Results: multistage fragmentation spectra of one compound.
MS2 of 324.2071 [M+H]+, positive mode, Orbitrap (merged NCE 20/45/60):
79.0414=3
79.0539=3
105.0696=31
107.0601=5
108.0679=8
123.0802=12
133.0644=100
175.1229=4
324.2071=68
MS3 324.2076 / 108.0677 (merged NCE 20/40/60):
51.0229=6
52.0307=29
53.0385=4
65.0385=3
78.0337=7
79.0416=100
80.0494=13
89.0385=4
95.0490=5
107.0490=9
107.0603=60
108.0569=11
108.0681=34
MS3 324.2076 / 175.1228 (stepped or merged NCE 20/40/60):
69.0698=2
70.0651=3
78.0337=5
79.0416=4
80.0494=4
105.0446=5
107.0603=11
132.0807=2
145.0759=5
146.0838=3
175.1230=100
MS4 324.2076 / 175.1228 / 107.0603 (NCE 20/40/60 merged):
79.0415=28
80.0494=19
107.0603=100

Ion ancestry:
C20H26N3O+, minus C14H18NO gives C6H8N2+
C20H26N3O+, minus C9H11NO gives C11H15N2+, minus C5H8 gives C6H7N2+
formula	C20H25N3O
smiles	Cc1ccc(C)c(C(=O)NCC2CCN(c3ccncc3)CC2)c1
